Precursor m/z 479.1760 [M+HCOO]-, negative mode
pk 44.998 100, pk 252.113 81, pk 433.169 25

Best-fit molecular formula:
C24H26N4O2S
Determine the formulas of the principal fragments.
433.169 C24H25N4O2S-; 252.113 C15H14N3O-
Name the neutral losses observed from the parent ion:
CH2O2 (formic acid from the adduct) to 433.169
Candidate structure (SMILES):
CC(C)c1ccc(-c2cc3c(=O)n(CCC(=O)NCCc4cccs4)ccn3n2)cc1
MS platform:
Orbitrap ID-X
Collision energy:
NCE 20%
